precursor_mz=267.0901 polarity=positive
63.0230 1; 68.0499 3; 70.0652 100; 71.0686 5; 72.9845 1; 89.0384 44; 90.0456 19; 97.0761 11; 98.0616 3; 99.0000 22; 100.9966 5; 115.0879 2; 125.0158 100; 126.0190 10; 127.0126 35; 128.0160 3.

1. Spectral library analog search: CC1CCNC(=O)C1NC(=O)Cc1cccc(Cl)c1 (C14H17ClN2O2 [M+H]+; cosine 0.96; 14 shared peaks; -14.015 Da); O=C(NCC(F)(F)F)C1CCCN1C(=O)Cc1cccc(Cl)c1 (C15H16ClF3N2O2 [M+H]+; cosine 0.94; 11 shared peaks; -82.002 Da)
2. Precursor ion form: [M+H]+
3. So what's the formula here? C13H15ClN2O2
4. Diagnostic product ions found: 125.0158 = chlorobenzyl
5. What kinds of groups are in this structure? amide, lactam, benzene ring, aryl chloride
6. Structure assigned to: 2-(3-chlorophenyl)-N-(2-oxopiperidin-3-yl)acetamide
7. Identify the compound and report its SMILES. O=C(Cc1cccc(Cl)c1)NC1CCCNC1=O
8. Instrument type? Bruker timsTOF Pro 2
9. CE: 60 eV
10. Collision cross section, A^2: 159.4
